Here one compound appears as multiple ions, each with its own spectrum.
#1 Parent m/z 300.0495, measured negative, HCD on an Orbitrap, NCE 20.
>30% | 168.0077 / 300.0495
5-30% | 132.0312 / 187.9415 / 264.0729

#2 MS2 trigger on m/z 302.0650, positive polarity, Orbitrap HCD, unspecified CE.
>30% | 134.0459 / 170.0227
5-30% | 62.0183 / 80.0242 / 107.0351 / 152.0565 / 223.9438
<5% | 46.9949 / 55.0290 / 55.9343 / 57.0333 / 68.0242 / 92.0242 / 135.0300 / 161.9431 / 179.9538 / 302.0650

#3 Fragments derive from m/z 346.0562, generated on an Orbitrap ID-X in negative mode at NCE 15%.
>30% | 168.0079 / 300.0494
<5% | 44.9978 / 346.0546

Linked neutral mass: 301.0568 from 300.0495 as [M-H]-, 301.0577 from 302.0650 as [M+H]+, 301.0580 from 346.0562 as [M+HCOO]-
Formula	C10H12ClN5O4
Fragments	from the [M+HCOO]- precursor, 300.0494 C10H11ClN5O4-, 168.0079 C5H3ClN5-
Np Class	Carbohydrates / Nucleosides / Purine nucleos(t)ides
Name	2-Chloroadenosine
Smiles	Nc1nc(Cl)nc2c1ncn2C1OC(CO)C(O)C1O
Reported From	Ophiocordyceps sinensis
